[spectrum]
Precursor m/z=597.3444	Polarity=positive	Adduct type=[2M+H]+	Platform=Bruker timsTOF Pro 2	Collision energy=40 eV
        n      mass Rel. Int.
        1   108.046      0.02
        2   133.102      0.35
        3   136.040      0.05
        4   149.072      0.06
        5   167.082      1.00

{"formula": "C18H22N2O2", "smiles": "Cc1cc(O)nc(C(=O)N(C)C(C)c2ccc(C)cc2C)c1"}
